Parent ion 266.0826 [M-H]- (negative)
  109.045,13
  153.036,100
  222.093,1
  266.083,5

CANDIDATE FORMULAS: C8H15ClFN5O2 (+0.2 ppm), C7H15FN5O3P (+0.8 ppm), C13H14FNO4 (-3.0 ppm), C9H10FN7O2 (+7.0 ppm), C8H18ClN5OS (-8.2 ppm); 22 CHNOPSFCl formulas within 10 ppm
FORMULA: C13H14FNO4
FRAGMENTS: 109.045 C7H6F-
RDBE: 7
SMILES: O=C(c1ccc(C)c(F)c1)N1CCOCC1C(=O)O
INSTRUMENT: Bruker timsTOF Pro 2
COLLISION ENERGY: 20 eV
CCS: 173.4
